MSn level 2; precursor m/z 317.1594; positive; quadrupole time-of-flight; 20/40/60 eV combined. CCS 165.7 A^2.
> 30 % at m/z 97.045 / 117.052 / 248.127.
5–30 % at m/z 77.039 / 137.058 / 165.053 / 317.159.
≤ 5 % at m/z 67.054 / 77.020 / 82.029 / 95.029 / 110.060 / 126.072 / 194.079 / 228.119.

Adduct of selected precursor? [M+H]+
What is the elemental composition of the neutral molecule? C14H19F3N4O
Which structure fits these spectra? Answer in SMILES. O=C(N1CCCC(n2ccnn2)C1)C1(C(F)(F)F)CCCC1
